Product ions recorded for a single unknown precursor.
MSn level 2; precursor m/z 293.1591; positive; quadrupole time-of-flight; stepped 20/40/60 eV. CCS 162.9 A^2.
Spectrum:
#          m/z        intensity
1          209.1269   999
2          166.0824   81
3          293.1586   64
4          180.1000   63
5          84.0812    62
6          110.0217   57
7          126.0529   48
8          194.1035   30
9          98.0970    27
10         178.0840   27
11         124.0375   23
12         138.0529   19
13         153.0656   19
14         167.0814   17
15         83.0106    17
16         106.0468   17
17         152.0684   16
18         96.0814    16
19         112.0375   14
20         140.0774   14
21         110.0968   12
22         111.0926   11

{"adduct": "[M+H]+", "formula": "C12H19F3N4O", "smiles": "FC(F)(F)CN1CCN(Cc2nc(C)no2)C(C)(C)C1"}
